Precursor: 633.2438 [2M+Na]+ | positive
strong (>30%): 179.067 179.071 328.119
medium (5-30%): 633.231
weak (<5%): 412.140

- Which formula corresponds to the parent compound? C16H19NO5
- Label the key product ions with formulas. 179.071 C10H11O3+
- Compute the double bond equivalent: 8
- Elucidated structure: O=C(O)C1c2ccoc2CCN1C(=O)C1OCC2CCCC21
- Instrument: Bruker timsTOF Pro 2
- Which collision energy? stepped 20/40/60 eV
- CCS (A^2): 236.2
